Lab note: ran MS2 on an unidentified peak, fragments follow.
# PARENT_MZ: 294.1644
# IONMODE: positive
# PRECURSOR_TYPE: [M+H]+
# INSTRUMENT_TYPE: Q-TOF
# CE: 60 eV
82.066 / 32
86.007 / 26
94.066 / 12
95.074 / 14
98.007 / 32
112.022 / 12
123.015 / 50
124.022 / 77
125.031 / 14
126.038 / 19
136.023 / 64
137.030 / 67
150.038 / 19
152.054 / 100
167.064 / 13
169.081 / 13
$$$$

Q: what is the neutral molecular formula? C15H23N3OS. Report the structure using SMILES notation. O=C(NC1CCCCC1)N1CCC(c2nccs2)CC1. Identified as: N-cyclohexyl-4-(1,3-thiazol-2-yl)piperidine-1-carboxamide.
